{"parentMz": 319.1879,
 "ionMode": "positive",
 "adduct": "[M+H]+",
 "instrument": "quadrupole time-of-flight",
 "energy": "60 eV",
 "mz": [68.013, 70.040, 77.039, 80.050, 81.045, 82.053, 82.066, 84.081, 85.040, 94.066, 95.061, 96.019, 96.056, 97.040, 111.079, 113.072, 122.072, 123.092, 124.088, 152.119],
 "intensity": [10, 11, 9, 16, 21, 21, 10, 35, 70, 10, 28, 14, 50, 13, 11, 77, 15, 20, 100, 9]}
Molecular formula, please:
C15H22N6O2
Candidate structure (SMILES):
CCn1cc(OC2CCCC2NC(=O)c2cnnn2CC)cn1
